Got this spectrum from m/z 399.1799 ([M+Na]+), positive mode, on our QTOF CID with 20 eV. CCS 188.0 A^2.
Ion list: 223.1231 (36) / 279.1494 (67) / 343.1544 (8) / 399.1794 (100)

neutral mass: 376.1899
precursor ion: C22H24N4NaO2+
formula: C22H24N4O2
groups: lactam, aniline nitrogen, benzene ring
smiles: CCc1nc(CN2CC(C)C(=O)N(Cc3ccccc3)c3ccccc32)no1
